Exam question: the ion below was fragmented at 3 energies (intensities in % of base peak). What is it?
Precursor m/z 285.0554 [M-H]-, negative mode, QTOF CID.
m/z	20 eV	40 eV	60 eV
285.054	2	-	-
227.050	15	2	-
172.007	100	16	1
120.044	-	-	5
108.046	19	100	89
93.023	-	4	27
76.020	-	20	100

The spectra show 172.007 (C6H6NO3S-) as the strongest signal at low energy, with 76.020 (C5H2N-) taking its place at high energy.
FRAGMENTS: 227.050 C9H11N2O3S-, 172.007 C6H6NO3S-, 108.046 C6H6NO-, 93.023 C5H3NO-, 76.020 C5H2N-
FORMULA: C11H14N2O5S
SMILES: C=CCN(CC(=O)O)S(=O)(=O)c1ccc(OC)nc1
NAME: 2-[N-(prop-2-en-1-yl)-6-methoxypyridine-3-sulfonamido]acetic acid
